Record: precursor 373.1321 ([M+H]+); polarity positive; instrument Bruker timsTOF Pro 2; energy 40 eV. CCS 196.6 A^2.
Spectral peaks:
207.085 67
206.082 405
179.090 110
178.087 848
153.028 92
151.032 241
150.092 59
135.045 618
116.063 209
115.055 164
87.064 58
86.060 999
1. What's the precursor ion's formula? C20H22ClN2O3+
2. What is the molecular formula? C20H21ClN2O3
3. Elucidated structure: C1C(NC(=O)c2ccccc2OCC(=O)N(C)C)C1c1ccc(Cl)cc1
